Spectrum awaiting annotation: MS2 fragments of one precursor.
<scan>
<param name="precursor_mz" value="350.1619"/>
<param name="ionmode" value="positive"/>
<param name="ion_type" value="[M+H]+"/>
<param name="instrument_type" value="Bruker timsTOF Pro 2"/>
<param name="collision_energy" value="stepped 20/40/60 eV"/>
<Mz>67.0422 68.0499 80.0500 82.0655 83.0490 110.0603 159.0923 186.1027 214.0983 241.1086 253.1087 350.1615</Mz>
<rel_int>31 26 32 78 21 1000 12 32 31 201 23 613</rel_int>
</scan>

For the [M+H]+ case the neutral comes to 350.1619 - 1.0073 = 349.1546 Da.
formula_candidates=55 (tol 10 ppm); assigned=C19H19N5O2; error=+2.1 ppm; rdbe=13
Fragment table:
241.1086 C13H13N4O+, loss of C6H7NO
110.0603 C6H8NO+, loss of C13H12N4O
82.0655 C5H8N+, loss of C14H12N4O2
80.0500 C5H6N+, loss of C14H14N4O2
67.0422 C4H5N+, loss of C15H15N4O2
Which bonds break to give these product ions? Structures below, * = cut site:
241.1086 *n1cnc2c(cnn2-c2cc(C)cc(C)c2)c1=O
110.0603 *Cc1ncc(CC)o1
Structure: CCc1cnc(Cn2cnc3c(cnn3-c3cc(C)cc(C)c3)c2=O)o1 (C19H19N5O2).
